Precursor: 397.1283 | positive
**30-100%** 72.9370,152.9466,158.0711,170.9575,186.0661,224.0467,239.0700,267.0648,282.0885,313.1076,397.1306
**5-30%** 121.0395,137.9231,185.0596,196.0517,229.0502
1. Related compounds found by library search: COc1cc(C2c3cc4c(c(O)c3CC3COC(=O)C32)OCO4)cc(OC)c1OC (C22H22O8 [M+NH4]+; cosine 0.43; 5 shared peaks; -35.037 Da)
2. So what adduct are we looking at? [M+H-H2O]+
3. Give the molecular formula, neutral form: C22H22O8
4. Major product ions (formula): 313.1076 C18H17O5+, 282.0885 C17H14O4+, 267.0648 C16H11O4+, 239.0700 C15H11O3+, 229.0502 C13H9O4+, 224.0467 C14H8O3+, 196.0517 C13H8O2+, 185.0596 C12H9O2+
5. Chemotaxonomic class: Podophyllotoxins
6. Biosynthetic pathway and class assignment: Shikimates and Phenylpropanoids; Lignans; Arylnaphthalene and aryltetralin lignans
7. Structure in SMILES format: OC1c2cc3c(cc2C(c2cc(OC)c(OC)c(OC)c2)C2C(=O)OCC12)OCO3
8. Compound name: podophyllotoxin
9. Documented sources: Sinopodophyllum hexandrum, Podophyllum peltatum and 37 more
10. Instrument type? Orbitrap ID-X, MSn scans merged into one pseudo-MS2
11. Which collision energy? stepped or merged NCE 20/30/40/60
